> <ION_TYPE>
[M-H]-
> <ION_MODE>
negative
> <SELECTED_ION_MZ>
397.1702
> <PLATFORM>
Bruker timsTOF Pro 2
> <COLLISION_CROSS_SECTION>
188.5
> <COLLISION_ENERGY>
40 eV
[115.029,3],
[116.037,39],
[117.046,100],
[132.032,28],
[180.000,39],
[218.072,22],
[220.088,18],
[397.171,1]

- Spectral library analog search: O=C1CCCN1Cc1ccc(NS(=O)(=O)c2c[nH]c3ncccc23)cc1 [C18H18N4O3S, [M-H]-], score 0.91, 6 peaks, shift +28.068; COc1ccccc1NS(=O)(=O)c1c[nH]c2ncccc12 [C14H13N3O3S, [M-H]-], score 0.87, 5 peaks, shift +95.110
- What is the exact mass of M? 398.1776
- Best-fit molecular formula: C21H26N4O2S
- Total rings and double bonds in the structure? 11
- Can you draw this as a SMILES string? CN(Cc1ccccc1NS(=O)(=O)c1c[nH]c2ncccc12)C1CCCCC1
